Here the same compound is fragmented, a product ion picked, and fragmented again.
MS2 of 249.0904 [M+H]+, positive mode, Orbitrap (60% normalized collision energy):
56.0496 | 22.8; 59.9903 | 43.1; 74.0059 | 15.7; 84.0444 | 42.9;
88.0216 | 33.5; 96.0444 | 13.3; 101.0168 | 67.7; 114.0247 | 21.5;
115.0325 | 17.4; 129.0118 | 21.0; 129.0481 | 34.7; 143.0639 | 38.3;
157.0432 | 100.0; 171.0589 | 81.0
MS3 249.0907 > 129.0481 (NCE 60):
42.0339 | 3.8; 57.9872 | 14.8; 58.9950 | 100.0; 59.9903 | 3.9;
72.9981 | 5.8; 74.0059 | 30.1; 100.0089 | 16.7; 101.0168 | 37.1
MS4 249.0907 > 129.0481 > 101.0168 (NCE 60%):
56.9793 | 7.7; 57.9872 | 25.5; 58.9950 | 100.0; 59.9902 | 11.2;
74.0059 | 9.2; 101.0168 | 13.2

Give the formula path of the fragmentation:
C9H17N2O4S+ -(C4H8O4)-> C5H9N2S+ -(C2H4)-> C3H5N2S+
FORMULA: C9H16N2O4S
NAME: 2-(Ethylamino)-5-(hydroxymethyl)-5,6,7,7a-tetrahydro-3aH-pyrano[3,2-d][1,3]thiazole-6,7-diol
SMILES: N1=C(NCC)SC2OC(CO)C(O)C(O)C12
